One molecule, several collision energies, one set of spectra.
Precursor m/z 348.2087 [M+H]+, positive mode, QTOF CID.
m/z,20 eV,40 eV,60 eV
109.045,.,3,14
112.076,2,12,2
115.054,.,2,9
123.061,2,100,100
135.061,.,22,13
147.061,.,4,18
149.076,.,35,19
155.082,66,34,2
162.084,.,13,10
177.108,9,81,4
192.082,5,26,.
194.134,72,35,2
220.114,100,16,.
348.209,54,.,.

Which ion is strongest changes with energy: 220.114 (C13H15FNO+) at the low end, 123.061 (C8H8F+) at the high end.
1. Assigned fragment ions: 220.114 C13H15FNO+, 194.134 C12H17FN+, 192.082 C11H11FNO+, 177.108 C12H14F+, 162.084 C11H11F+, 155.082 C7H11N2O2+, 149.076 C10H10F+, 147.061 C10H8F+
2. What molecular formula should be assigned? C19H26FN3O2
3. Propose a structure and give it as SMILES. Cc1cc(F)ccc1C1CCN(C(=O)NCC2(C)CCC(=O)N2)CC1
